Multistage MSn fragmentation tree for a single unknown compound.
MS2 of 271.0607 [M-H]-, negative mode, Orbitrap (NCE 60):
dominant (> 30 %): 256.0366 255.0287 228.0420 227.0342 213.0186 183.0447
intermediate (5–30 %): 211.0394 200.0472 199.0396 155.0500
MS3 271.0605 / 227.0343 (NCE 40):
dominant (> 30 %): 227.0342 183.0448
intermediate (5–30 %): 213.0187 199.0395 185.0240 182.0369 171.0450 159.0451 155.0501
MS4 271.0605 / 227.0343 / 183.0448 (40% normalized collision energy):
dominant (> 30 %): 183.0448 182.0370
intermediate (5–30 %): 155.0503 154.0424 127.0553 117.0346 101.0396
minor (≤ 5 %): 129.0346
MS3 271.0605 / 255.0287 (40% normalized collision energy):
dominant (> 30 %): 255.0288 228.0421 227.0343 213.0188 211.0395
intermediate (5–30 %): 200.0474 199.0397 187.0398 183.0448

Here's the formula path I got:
C15H11O5-, minus C2H4O gives C13H7O4-, minus CO2 gives C12H7O2-
C15H11O5-, minus CH4 gives C14H7O5-
Question: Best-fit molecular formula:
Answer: C15H12O5
Question: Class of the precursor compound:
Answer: Coumarins and derivatives
Question: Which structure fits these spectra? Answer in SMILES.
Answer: COc1cc(O)c2c(=O)oc3cc(O)cc(C)c3c2c1
Question: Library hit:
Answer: Alternariol monomethyl ether
Question: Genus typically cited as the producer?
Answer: Alternaria
